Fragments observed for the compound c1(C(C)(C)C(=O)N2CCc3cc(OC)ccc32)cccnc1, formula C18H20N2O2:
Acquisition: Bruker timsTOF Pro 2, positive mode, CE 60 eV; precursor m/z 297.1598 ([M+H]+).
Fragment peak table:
strong at m/z 106.0658	120.0816.
medium at m/z 79.0430	134.0613.
weak at m/z 80.0504	92.0514	93.0585.
CCS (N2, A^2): 177.4
